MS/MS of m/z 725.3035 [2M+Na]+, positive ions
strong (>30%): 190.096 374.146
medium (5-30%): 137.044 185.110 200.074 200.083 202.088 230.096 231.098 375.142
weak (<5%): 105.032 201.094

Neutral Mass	351.1583
Formula	C20H21N3O3
Groups	amide, methoxy, benzene ring, pyrrolidine, imidazole
Smiles	O(C)C1CC(c2ncc[nH]2)N(C(=O)COc2ccc3ccccc3c2)C1
Instrument	Bruker timsTOF Pro 2
Collision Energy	60 eV
Ccs	260.8
